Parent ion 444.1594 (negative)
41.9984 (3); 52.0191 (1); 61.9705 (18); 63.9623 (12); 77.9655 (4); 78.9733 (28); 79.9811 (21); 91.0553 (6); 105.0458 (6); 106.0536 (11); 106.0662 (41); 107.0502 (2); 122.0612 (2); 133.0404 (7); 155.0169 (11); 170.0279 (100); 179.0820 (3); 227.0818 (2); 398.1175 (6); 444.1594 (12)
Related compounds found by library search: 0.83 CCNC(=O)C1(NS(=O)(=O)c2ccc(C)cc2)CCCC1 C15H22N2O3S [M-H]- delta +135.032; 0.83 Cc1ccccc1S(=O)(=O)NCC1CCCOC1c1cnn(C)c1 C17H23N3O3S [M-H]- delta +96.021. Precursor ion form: [M-H]-. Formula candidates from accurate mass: C22H27N3O5S (-1.0 ppm), C23H28FN3OS2 (+2.0 ppm), C16H29ClF5NO5 (+2.8 ppm); 98 CHNOPSFCl formulas within 5 ppm. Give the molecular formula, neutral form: C22H27N3O5S. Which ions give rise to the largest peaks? 170.0279 C7H8NO2S-, 155.0169 C7H7O2S-, 106.0662 C7H8N-, 106.0536 C6H6N2-, 79.9811 H2NO2S-, 78.9733 HNO2S-, 63.9623 O2S-, 61.9705 NOS-. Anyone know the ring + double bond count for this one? 11. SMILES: CCOC(=O)Nc1ccc(NC(=O)C2CCN(S(=O)(=O)c3ccc(C)cc3)CC2)cc1. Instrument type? Orbitrap ID-X, MSn scans merged into one pseudo-MS2. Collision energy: merged NCE 20/30/40/60.
